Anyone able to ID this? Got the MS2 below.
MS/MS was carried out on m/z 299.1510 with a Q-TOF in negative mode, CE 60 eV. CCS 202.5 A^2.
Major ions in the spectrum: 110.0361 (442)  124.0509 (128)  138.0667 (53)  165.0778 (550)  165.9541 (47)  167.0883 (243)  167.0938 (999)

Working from [M-H]-: M = 299.1510 + 1.0073 = 300.1583 Da.
Mass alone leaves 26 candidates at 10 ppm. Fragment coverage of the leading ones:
C13H24ClF3N2 +0.9 ppm, 98%
C16H20N4O2 -1.2 ppm, 98%
C9H17FN10O +4.0 ppm, 98%
C11H23F3N4S -4.3 ppm, 98%
Coverage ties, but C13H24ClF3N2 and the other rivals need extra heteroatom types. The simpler C16H20N4O2 is right (-1.2 ppm; RDBE 9).
Subformula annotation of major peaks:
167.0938 C7H11N4O-, loss of C9H8O
165.0778 C7H9N4O-, loss of C9H10O
138.0667 C6H8N3O-, loss of C10H11NO
124.0509 C5H6N3O-, loss of C11H13NO
110.0361 C4H4N3O-, loss of C12H15NO
Pretty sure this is O=C(CCc1ccccc1)N1CCC(c2nc(=O)[nH][nH]2)CC1 - formula checks out as C16H20N4O2.
